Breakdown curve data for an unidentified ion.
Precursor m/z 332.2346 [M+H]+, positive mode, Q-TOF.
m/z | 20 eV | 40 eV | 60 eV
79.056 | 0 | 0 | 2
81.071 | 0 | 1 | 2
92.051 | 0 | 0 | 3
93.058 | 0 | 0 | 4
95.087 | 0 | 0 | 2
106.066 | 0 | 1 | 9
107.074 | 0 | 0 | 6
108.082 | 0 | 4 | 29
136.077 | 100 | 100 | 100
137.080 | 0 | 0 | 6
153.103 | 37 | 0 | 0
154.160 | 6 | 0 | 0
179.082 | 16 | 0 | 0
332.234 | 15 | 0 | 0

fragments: 179.082 C9H11N2O2+; 153.103 C8H13N2O+; 136.077 C8H10NO+; 108.082 C7H10N+
formula: C19H29N3O2
smiles: Cc1ccc(CNC(=O)NC2CCCCC23CCCC3)c(=O)n1C
